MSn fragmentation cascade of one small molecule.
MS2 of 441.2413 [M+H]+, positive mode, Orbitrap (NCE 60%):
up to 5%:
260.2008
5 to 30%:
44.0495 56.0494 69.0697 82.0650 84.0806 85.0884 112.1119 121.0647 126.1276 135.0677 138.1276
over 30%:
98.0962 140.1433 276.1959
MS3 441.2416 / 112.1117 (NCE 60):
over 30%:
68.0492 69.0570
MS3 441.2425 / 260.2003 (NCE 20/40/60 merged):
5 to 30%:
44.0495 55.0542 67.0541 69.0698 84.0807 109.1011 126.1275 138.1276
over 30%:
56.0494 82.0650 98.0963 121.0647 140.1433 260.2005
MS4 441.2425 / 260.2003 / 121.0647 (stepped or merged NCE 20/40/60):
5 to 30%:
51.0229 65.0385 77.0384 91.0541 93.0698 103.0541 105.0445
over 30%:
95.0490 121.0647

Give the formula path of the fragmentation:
C22H37N2O5S+, minus C15H23NO5S gives C7H14N+
C22H37N2O5S+, minus C5H11NO4S gives C17H26NO+, minus C9H17N gives C8H9O+
{"formula": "C22H36N2O5S", "smiles": "N(C(Cc1ccc(OCCCCC2CCNCC2)cc1)C(=O)O)S(=O)(=O)CCCC", "name": "tirofiban"}
